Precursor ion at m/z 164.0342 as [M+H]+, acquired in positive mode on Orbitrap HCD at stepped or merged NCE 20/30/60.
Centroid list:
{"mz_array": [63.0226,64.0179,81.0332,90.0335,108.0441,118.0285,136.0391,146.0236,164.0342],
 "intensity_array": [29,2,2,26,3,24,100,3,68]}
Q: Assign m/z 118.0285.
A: C7H4NO+
Q: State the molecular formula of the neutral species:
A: C8H5NO3
Q: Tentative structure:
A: c1coc2ccnc(C(=O)O)c12
